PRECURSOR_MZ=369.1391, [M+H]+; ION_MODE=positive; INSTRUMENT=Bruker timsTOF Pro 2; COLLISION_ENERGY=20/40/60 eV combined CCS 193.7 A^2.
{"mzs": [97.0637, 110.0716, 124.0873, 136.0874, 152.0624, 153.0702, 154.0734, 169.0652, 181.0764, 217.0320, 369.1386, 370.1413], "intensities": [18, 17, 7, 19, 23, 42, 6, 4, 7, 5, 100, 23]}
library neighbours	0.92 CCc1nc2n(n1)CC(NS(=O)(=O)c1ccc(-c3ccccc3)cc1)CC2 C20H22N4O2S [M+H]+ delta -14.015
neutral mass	368.1307
formula	C19H20N4O2S
fragments	217.0320 C12H9O2S+; 153.0702 C12H9+; 152.0624 C12H8+; 136.0874 C7H10N3+; 124.0873 C6H10N3+; 110.0716 C5H8N3+
smiles	Cc1nc2n(n1)CC(NS(=O)(=O)c1ccc(-c3ccccc3)cc1)CC2
